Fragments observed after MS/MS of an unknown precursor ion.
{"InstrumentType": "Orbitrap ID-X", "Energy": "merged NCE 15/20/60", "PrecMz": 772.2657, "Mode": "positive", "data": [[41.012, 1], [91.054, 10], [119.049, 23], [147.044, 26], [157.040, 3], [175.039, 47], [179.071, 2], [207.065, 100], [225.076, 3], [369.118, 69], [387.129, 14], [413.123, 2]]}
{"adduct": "[M+NH4]+", "neutral_mass": "754.2320", "precursor_ion": "C34H46NO19+", "fragments": "369.118 C17H21O9+, 207.065 C11H11O4+, 175.039 C10H7O3+, 147.044 C9H7O2+, 119.049 C8H7O+", "diagnostic_ions": "147.044 = coumaroyl acylium; 91.054 = benzyl/tropylium", "formula": "C34H42O19", "rdbe": "14", "class": "Cinnamic acids and derivatives / Hydroxycinnamic acids and derivatives", "np_class": "Shikimates and Phenylpropanoids / Phenylpropanoids (C6-C3) / Cinnamic acids and derivatives", "groups": "ester; phenol; alcohol; methoxy; glycoside; benzene ring", "name": "3',6-Disinapoylsucrose", "smiles": "COc1cc(C=CC(=O)OCC2OC(OC3(CO)OC(CO)C(O)C3OC(=O)C=Cc3cc(OC)c(O)c(OC)c3)C(O)C(O)C2O)cc(OC)c1O", "main_family": "Polygalaceae"}
